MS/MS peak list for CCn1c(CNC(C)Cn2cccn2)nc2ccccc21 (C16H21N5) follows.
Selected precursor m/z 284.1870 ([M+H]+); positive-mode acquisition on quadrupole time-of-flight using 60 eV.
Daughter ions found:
mz[77.0389]=23(C6H5+) mz[91.0545]=42 mz[92.0497]=39(C6H6N+) mz[104.0498]=29 mz[117.0573]=20 mz[118.0652]=21
mz[119.0606]=100(C7H7N2+) mz[131.0606]=57(C8H7N2+) mz[132.0674]=31(C8H8N2+) mz[133.0751]=14(C8H9N2+) mz[147.0921]=16(C9H11N2+) mz[159.0921]=33(C10H11N2+)
Ion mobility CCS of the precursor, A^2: 164.8
